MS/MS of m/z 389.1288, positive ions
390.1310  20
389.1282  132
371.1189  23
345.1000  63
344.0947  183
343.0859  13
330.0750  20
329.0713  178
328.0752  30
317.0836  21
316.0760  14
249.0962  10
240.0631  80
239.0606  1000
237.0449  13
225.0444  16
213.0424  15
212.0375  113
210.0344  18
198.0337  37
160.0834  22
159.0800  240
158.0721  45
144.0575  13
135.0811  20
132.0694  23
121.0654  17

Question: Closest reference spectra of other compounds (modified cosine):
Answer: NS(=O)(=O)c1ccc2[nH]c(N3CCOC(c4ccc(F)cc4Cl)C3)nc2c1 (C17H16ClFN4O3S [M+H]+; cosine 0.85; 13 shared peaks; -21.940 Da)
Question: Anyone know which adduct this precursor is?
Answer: [M+H]+
Question: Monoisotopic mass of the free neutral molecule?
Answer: 388.1205
Question: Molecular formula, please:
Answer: C18H20N4O4S
Question: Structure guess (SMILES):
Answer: COc1ccc(C2CN(c3nc4cc(S(N)(=O)=O)ccc4[nH]3)CCO2)cc1
Question: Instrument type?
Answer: Bruker timsTOF Pro 2
Question: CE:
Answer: 40 eV
